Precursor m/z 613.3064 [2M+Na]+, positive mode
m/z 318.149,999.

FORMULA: C16H22FNO3
INSTRUMENT: Bruker timsTOF Pro 2
COLLISION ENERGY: 20 eV
CCS: 243.1
